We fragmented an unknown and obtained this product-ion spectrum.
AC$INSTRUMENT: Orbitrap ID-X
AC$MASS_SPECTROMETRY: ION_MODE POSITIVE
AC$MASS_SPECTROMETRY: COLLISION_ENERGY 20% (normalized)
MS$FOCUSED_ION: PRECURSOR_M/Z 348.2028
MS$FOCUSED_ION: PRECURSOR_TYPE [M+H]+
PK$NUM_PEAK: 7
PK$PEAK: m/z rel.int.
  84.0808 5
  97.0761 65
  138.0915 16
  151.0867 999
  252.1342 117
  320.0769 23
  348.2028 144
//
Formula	C17H25N5O3
Smiles	Cc1cc(C)n(CCC(=O)N2CCCC(OCc3nc(C)no3)C2)n1
Name	3-(3,5-DIMETHYL-1H-PYRAZOL-1-YL)-1-{3-[(3-METHYL-1,2,4-OXADIAZOL-5-YL)METHOXY]PIPERIDIN-1-YL}PROPAN-1-ONE
